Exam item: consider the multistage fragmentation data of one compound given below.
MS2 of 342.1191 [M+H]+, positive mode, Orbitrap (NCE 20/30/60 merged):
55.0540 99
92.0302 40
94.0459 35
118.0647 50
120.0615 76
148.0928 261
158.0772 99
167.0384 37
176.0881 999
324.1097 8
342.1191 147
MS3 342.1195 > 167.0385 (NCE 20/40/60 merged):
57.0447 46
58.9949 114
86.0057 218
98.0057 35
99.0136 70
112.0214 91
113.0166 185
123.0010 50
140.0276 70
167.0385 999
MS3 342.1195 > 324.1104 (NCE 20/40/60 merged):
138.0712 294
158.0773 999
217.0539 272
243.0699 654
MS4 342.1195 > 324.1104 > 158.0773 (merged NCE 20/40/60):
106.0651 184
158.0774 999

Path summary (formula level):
C14H18F2N5OS+ -(C8H11F2NO)-> C6H7N4S+
C14H18F2N5OS+ -(H2O)-> C14H16F2N5S+ -(C6H6N4S)-> C8H10F2N+
What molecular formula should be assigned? C14H17F2N5OS. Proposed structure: O=C(Nc1cn[nH]c1-c1nccs1)C1CCN(CC(F)F)CC1.
